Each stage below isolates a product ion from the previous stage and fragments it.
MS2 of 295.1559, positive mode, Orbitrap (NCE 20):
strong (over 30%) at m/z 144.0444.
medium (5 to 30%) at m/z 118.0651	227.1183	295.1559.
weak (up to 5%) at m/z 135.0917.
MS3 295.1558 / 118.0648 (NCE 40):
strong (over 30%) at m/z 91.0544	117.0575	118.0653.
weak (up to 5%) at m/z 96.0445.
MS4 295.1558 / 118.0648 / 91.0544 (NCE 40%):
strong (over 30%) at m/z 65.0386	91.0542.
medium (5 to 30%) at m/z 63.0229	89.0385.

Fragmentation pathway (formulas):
C17H19N4O+, minus C9H11N3O gives C8H8N+, minus CHN gives C7H7+
adduct: [M+H]+
formula: C17H18N4O
smiles: O=C(NC1CC(Cn2cccn2)C1)c1cc2ccccn2c1
